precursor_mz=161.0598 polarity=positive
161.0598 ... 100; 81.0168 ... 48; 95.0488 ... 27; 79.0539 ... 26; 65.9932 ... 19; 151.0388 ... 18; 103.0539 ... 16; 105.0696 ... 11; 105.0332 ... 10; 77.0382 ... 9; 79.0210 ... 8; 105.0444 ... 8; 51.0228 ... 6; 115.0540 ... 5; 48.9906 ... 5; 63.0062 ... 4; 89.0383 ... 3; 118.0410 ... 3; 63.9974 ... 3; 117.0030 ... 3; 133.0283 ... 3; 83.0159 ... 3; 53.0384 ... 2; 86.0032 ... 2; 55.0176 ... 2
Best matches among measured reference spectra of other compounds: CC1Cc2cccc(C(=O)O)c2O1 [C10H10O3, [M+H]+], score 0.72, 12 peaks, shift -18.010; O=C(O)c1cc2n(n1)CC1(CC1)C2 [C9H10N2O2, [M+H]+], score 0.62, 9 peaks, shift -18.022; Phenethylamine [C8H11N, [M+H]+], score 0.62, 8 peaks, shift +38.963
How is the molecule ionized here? [M+H-H2O]+
Neutral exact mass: 178.0630
Which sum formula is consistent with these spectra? C10H10O3
Q: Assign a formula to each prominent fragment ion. 115.0540 C9H7+; 105.0696 C8H9+; 105.0332 C7H5O+; 103.0539 C8H7+; 95.0488 C6H7O+; 89.0383 C7H5+; 79.0539 C6H7+; 77.0382 C6H5+
Any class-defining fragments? 105.0332 = benzoyl, 77.0382 = phenyl
Which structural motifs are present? carboxylic acid; benzene ring
Structure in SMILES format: CC1COc2c(C(=O)O)cccc21
Instrument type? Orbitrap ID-X
Collision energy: merged NCE 20/45/60
